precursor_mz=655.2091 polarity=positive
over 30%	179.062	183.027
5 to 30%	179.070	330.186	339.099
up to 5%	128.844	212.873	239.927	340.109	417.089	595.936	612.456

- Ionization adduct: [2M+Na]+
- Elemental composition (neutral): C14H16N6OS
- Formula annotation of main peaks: 179.062 C7H12N2NaS+
- Structure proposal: Cc1cnc(C(C)CNC(=O)Nc2nnc3ccccn23)s1
- Name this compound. 1-[2-(5-methyl-1,3-thiazol-2-yl)propyl]-3-{[1,2,4]triazolo[4,3-a]pyridin-3-yl}urea
- Instrument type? Bruker timsTOF Pro 2
- Collision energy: 40 eV
